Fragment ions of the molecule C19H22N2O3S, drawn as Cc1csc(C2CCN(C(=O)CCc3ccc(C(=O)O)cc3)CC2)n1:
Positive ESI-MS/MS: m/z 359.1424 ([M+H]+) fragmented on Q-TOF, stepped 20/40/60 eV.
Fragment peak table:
131.050:24 149.060:16 166.069:39 181.080:17 183.096:97 341.132:49 359.143:100
Ion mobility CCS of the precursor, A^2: 177.7
